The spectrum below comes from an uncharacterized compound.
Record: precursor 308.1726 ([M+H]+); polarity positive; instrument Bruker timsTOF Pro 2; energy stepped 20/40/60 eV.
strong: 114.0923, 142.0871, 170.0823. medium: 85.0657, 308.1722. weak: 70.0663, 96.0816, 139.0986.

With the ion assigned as [M+H]+, the free molecule has mass 308.1726 - 1.0073 = 307.1653.
Formula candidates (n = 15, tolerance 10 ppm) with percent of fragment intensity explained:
C11H22FN5O4 -0.8 ppm, 100%
C12H26N3O4P -2.5 ppm, 100%
C14H21N5O3 +2.9 ppm, 100%
C9H22ClN9O +5.7 ppm, 77%
C11H25N5O3S -8.1 ppm, 100%
Tied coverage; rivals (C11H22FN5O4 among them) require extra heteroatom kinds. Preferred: C14H21N5O3, +2.9 ppm, RDBE 7.
Fragment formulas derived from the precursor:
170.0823 C8H12NO3+, loss of C6H10N4
142.0871 C7H12NO2+, loss of C7H10N4O
139.0986 C6H11N4+, loss of C8H11NO3
114.0923 C6H12NO+, loss of C8H10N4O2
85.0657 C5H9O+, loss of C9H13N5O2
Candidate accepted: Cc1nc2n(n1)CCN(C(=O)CN1CCCCC(O)C1=O)C2, C14H21N5O3.
